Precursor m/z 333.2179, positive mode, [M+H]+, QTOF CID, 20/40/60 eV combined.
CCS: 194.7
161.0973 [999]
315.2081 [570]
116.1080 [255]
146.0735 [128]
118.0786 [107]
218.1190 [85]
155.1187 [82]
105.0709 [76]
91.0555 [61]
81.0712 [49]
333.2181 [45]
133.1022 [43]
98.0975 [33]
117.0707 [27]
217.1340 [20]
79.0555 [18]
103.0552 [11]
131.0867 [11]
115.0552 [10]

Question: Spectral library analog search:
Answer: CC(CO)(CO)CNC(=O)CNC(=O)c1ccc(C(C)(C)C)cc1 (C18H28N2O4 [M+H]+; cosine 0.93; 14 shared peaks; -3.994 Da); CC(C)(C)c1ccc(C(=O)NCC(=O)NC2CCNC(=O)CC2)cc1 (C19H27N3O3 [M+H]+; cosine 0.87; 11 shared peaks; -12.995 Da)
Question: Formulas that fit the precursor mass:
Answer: C16H29FN2O4 (-1.5 ppm), C19H28N2O3 (+1.9 ppm), C9H26F2N8O3 (+3.1 ppm), C13H29N6O2P (+5.0 ppm), C16H29F5O (-9.7 ppm); 19 CHNOPSFCl formulas within 10 ppm
Question: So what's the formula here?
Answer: C19H28N2O3
Question: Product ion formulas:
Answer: 315.2081 C19H27N2O2+, 161.0973 C11H13O+, 146.0735 C10H10O+, 118.0786 C9H10+, 116.1080 C6H14NO+
Question: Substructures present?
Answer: amide, alcohol, benzene ring
Question: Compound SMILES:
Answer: CC(C)(C)c1ccc(C(=O)NCC(=O)NC2CCCC2CO)cc1
